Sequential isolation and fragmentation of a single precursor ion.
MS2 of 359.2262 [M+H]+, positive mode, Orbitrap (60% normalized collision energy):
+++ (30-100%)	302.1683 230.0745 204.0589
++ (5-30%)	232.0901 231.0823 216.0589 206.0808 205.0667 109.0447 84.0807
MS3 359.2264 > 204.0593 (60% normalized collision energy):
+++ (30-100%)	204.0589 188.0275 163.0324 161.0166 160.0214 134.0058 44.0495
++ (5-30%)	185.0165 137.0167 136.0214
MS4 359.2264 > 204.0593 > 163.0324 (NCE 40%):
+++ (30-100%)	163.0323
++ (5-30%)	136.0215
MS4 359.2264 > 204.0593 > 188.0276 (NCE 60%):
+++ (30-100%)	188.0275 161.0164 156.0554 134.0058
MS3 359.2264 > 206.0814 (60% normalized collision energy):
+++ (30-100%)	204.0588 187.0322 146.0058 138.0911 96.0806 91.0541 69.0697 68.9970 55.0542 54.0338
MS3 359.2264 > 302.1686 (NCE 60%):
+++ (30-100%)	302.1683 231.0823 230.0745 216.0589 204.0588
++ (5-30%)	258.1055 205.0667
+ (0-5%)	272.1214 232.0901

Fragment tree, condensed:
C20H31N4S+ -(C10H21N)-> C10H10N3S+ -(C2H3N)-> C8H7N2S+
C20H31N4S+ -(C10H21N)-> C10H10N3S+ -(CH4)-> C9H6N3S+
C20H31N4S+ -(C3H7N)-> C17H24N3S+
Molecular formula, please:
C20H30N4S
Propose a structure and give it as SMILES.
CCC(C)(C)C1CCc2sc3ncnc(N4CCN(C)CC4)c3c2C1
Which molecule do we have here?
4-(4-methyl-1-piperazinyl)-6-tert-pentyl-5,6,7,8-tetrahydro[1]benzothieno[2,3-d]pyrimidine
